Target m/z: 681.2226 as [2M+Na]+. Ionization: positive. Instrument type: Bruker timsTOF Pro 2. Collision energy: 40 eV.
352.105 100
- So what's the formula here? C20H15N3O2
